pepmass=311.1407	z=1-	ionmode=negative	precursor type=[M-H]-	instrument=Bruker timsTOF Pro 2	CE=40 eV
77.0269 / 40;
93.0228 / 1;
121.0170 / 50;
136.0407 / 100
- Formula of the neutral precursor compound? C18H20N2O3
- Identify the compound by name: methyl 4-{[2-(3-methylphenyl)propyl]carbamoyl}pyridine-2-carboxylate
- Structural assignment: c1c(C)cccc1C(C)CNC(=O)c1ccnc(C(=O)OC)c1
